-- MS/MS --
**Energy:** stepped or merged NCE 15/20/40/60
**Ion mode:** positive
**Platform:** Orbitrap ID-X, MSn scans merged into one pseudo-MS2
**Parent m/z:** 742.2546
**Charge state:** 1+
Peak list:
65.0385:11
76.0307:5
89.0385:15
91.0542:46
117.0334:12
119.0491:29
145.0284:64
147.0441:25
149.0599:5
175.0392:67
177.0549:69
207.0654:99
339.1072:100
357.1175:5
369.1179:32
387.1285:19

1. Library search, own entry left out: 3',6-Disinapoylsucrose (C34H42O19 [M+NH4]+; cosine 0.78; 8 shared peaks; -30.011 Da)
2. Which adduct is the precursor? [M+NH4]+
3. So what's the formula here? C33H40O18
4. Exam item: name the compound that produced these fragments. 1-Sinapoyl-2-feruloylgentiobiose
5. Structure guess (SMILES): COc1cc(C=CC(=O)OC2C(OC(=O)C=Cc3cc(OC)c(O)c(OC)c3)OC(COC3OC(CO)C(O)C(O)C3O)C(O)C2O)ccc1O
